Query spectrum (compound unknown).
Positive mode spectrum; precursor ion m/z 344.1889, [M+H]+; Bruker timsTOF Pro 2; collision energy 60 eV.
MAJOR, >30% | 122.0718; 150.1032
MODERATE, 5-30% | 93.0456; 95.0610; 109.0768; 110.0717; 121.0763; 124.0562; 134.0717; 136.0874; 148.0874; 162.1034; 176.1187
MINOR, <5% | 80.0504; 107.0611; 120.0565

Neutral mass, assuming [M+H]+: 344.1889 - 1.0073 = 343.1816 Da.
Within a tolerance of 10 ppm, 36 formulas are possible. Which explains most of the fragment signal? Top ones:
C15H23F2N5O2 -1.0 ppm, 100%
C18H22FN5O +2.3 ppm, 100%
C16H27FN3O2P -2.5 ppm, 100%
C13H25N7O2S +7.5 ppm, 100%
Fragment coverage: C18H22FN5O equals C15H23F2N5O2. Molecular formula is C18H22FN5O (+2.3 ppm, RDBE 10).
Product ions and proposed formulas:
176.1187 C10H14N3+, loss of C8H9FN2O
148.0874 C8H10N3+, loss of C10H13FN2O
136.0874 C7H10N3+, loss of C11H13FN2O
134.0717 C7H8N3+, loss of C11H15FN2O
124.0562 C7H7FN+, loss of C11H16N4O
122.0718 C6H8N3+, loss of C12H15FN2O
110.0717 C5H8N3+, loss of C13H15FN2O
Solution: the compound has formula C18H22FN5O and SMILES c1(N2CCCN(CC(=O)Nc3cccc(F)c3)CC2)ccc(C)nn1.
